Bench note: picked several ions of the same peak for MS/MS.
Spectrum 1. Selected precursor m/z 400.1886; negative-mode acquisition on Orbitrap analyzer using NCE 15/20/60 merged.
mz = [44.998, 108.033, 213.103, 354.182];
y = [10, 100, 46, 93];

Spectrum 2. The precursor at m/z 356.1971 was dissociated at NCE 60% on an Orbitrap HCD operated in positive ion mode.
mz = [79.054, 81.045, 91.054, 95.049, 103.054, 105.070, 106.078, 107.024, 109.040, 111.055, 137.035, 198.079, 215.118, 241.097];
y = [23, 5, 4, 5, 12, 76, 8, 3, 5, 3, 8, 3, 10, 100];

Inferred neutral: 355.1904 from 400.1886 as [M+HCOO]-; 355.1898 from 356.1971 as [M+H]+
FORMULA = C20H25N3O3
FRAGMENTS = from the [M+H]+ precursor, 241.097 C14H13N2O2+; 215.118 C13H15N2O+; 105.070 C8H9+; 103.054 C8H7+; 79.054 C6H7+
SMILES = Cc1cccc(Oc2ccc(NC(=O)NC3(C)CCOCC3)cn2)c1C
